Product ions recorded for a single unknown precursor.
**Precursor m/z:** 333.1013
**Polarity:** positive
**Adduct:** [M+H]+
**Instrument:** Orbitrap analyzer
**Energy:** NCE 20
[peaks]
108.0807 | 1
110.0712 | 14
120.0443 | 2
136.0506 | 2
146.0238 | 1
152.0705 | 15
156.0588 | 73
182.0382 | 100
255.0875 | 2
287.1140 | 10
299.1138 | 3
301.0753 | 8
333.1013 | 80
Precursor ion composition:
C15H17N4O3S+
What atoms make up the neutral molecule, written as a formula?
C15H16N4O3S
Detected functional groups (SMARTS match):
ester; methoxy; urea; thioether; benzene ring; pyrazole
Deduced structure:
COC(=O)c1ccc(NC(=O)Nc2c3c(nn2C)CSC3)cc1
